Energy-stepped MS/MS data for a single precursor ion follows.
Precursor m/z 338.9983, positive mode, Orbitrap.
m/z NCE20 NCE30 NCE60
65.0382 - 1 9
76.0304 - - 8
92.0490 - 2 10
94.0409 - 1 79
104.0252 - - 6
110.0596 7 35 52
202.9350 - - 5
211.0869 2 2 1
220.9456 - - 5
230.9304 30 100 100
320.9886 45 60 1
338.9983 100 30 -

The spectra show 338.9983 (C13H12IN2O+) as the strongest signal at low energy, with 230.9304 (C7H4IO+) taking its place at high energy.
Q: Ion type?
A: [M+H]+
Q: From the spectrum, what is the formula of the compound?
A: C13H11IN2O
Q: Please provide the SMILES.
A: Cc1cccnc1NC(=O)c1ccccc1I
